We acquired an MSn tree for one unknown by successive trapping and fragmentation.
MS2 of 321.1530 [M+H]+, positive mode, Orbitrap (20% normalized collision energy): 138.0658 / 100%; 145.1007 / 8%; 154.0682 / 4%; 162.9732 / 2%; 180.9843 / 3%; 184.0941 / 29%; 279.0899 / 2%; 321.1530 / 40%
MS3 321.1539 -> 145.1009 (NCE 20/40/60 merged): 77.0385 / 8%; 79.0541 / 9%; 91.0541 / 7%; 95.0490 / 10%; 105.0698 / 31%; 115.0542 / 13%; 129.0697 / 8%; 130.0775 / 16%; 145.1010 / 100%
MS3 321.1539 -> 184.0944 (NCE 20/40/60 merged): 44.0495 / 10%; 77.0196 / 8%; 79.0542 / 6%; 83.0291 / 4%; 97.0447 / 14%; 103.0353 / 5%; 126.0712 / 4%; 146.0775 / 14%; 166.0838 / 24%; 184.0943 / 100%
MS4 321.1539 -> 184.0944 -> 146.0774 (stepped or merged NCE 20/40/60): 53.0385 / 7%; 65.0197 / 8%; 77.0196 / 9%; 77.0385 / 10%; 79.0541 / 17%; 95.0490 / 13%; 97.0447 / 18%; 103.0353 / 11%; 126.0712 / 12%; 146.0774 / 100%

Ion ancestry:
C13H20F3N4O2+ -(C6H7N3O)-> C7H13F3NO+ -(FH3O)-> C7H10F2N+
- Which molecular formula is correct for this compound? C13H19F3N4O2
- Enter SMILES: Cc1cc(NC(=O)N2CCCC(O)(C(F)(F)F)CC2)n(C)n1
